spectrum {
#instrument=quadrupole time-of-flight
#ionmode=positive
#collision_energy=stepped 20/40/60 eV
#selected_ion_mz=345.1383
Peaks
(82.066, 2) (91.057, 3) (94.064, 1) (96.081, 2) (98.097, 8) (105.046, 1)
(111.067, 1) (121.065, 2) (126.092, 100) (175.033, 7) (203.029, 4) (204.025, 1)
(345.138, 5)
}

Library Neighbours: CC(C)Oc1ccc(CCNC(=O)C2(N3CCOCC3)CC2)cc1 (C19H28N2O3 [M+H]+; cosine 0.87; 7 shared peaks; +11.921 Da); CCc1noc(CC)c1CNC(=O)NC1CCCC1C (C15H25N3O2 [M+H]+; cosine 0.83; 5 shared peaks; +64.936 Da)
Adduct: [M+H]+
Candidate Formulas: C17H20N4O2S (+0.9 ppm), C22H17FN2O (-4.3 ppm), C10H21FN4O8 (-9.6 ppm); 72 CHNOPSFCl formulas within 10 ppm
Formula: C17H20N4O2S
Fragments: 175.033 C9H7N2S+, 126.092 C7H12NO+, 98.097 C6H12N+
Smiles: O=C(Cc1csc(-c2ccccn2)n1)NC1CC1N1CCOCC1
